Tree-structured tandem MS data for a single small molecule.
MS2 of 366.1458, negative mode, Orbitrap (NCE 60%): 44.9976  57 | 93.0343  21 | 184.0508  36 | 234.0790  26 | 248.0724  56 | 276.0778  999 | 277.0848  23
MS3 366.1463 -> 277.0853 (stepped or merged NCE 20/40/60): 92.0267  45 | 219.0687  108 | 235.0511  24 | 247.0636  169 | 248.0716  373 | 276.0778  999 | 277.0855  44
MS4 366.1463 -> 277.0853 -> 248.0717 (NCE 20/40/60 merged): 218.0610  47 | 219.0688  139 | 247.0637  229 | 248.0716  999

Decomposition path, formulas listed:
C20H20N3O4- -(C4H9O2)-> C16H11N3O2- -(HN2)-> C16H10NO2-
Adduct: [M+HCOO]-
Formula: C19H19N3O2
Smiles: CC(C)Oc1ccc(C(=O)Nc2cccc(-c3ccn[nH]3)c2)cc1
